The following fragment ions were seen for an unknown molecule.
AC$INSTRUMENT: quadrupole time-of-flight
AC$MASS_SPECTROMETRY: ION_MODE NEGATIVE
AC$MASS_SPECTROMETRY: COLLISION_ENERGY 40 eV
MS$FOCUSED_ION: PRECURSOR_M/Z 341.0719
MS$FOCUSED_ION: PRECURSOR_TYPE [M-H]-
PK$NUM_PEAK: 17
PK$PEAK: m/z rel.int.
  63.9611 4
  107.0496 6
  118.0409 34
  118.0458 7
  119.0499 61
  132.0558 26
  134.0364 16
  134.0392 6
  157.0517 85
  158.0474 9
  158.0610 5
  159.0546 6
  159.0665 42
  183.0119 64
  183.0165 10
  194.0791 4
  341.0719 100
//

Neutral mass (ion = [M-H]-): 341.0719 + 1.0073 = 342.0792 Da.
formula_candidates=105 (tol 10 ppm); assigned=C16H14N4O3S; error=+1.5 ppm; rdbe=12
Formulas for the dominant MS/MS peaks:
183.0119 C8H7O3S-, loss of C8H6N4
159.0665 C8H7N4-, loss of C8H6O3S
157.0517 C8H5N4-, loss of C8H8O3S
119.0499 C8H7O-, loss of C8H6N4O2S
107.0496 C7H7O-, loss of C9H6N4O2S
63.9611 O2S-, loss of C16H13N4O
Substructure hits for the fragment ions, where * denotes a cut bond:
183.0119 *S(=O)(=O)c1ccc2c(c1)CCO2
159.0665 *Nc1cccnc1-n1cccn1
157.0517 *Nc1cccnc1-n1cccn1
119.0499 *c1ccc2c(c1)CCO2
Final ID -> O=S(=O)(Nc1cccnc1-n1cccn1)c1ccc2c(c1)CCO2 | C16H14N4O3S
